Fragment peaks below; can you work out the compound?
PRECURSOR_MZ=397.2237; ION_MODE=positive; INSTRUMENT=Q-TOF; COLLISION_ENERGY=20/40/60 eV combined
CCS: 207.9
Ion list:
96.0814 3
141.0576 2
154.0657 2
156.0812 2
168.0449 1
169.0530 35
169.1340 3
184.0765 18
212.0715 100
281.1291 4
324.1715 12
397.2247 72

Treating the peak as [M+H]+ leaves a neutral of 397.2237 - 1.0073 = 396.2164 Da.
A 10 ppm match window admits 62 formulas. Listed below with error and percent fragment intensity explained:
C13H30FN8O3P +0.4 ppm, 98%
C22H28N4O3 +0.7 ppm, 100%
C15H28N10OS -1.0 ppm, 99%
C17H29ClN8O +2.9 ppm, 88%
Fragment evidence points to C22H28N4O3; deviation +0.7 ppm, 11 rings plus double bonds.
Assigned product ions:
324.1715 C19H22N3O2+, loss of C3H7NO
281.1291 C17H17N2O2+, loss of C5H12N2O
212.0715 C13H10NO2+, loss of C9H19N3O
184.0765 C12H10NO+, loss of C10H19N3O2
Cleavage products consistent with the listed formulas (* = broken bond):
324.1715 *CN1CCC(NC(=O)c2ccc(OC)c(-c3ccccn3)c2)CC1
212.0715 *C(=O)c1ccc(OC)c(-c2ccccn2)c1
184.0765 *c1ccc(OC)c(-c2ccccn2)c1
Spectrum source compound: c1ccc(-c2cc(C(=O)NC3CCN(CC(=O)N(C)C)CC3)ccc2OC)nc1, C22H28N4O3.
